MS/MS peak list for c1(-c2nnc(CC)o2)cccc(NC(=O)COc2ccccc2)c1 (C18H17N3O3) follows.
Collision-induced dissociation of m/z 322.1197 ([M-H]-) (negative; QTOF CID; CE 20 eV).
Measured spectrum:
[264.1146,100] [322.1205,58] [189.0670,43] [93.0347,31] [193.0768,3] [188.0832,2]
Collision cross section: 185.3
